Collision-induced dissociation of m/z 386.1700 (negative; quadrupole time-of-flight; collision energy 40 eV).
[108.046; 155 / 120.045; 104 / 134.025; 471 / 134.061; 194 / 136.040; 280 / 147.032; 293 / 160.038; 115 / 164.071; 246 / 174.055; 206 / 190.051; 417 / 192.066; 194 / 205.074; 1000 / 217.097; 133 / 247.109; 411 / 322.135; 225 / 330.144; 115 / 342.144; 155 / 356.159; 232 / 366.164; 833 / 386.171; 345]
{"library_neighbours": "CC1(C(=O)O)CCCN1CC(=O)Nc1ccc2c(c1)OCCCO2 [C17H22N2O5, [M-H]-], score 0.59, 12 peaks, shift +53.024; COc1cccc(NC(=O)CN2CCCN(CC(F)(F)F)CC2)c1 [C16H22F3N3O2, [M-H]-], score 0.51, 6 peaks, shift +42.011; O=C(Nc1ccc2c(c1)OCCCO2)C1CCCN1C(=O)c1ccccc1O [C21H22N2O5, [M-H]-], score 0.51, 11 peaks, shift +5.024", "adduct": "[M-H]-", "formula": "C18H24F3N3O3", "fragments": "366.164 C18H22F2N3O3-; 247.109 C13H15N2O3-; 205.074 C11H11NO3-; 190.051 C10H8NO3-; 164.071 C9H10NO2-; 147.032 C8H5NO2-; 136.040 C7H6NO2-; 134.025 C7H4NO2-", "smiles": "O=C(CN1CCCN(CC(F)(F)F)CC1)Nc1ccc2c(c1)OCCCO2", "name": "N-(3,4-dihydro-2H-1,5-benzodioxepin-7-yl)-2-[4-(2,2,2-trifluoroethyl)-1,4-diazepan-1-yl]acetamide"}
